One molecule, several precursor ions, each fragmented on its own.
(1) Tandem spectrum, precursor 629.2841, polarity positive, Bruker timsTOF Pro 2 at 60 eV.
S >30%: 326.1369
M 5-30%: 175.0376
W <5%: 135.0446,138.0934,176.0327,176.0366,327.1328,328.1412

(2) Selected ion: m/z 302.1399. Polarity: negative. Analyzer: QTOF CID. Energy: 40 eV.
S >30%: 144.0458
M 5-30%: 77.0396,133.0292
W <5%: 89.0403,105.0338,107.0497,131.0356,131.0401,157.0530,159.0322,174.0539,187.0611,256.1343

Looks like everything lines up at 303.1474 from 629.2841 as [2M+Na]+, 303.1472 from 302.1399 as [M-H]- neutral.
formula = C17H21NO4
fragments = from the [2M+Na]+ precursor, 326.1369 C17H21NNaO4+; 175.0376 C8H8NaO3+
smiles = COc1ccccc1C(=O)N1C(C(=O)O)CC2CCCCC21
